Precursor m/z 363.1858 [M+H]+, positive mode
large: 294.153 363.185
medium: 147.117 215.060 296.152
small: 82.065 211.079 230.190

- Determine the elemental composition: C18H26N4O2S
- Which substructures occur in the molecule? sulfonamide, benzene ring, piperidine
- Report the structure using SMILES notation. Cc1c(C)c(C)c(S(=O)(=O)N2CCCC(n3cncn3)C2)c(C)c1C
- Common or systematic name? 1-(2,3,4,5,6-pentamethylbenzenesulfonyl)-3-(1H-1,2,4-triazol-1-yl)piperidine
- Which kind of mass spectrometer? Bruker timsTOF Pro 2
- Energy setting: 20 eV
- CCS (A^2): 186.8
